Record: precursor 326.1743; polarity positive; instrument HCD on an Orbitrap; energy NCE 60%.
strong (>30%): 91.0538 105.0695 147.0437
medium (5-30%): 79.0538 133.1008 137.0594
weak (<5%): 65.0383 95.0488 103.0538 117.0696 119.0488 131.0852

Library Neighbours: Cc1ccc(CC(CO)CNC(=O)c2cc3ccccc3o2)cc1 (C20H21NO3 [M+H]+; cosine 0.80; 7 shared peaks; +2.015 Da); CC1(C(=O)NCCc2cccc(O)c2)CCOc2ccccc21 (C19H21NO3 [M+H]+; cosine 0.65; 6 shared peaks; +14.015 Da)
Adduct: [M+H]+
Neutral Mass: 325.1678
Candidate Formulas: C10H21F2N7O3 (-1.1 ppm), C18H25F2NS (-1.7 ppm), C20H23NO3 (-2.4 ppm), C13H20FN7O2 (+2.4 ppm), C13H28NO6P (+4.9 ppm); 16 CHNOPSFCl formulas within 5 ppm
Formula: C20H23NO3
Fragments: 147.0437 C9H7O2+; 137.0594 C8H9O2+; 133.1008 C10H13+; 105.0695 C8H9+; 91.0538 C7H7+
Groups: amide; alcohol; benzene ring
Smiles: CCc1ccc(CCNC(=O)c2ccc(C3(O)COC3)cc2)cc1
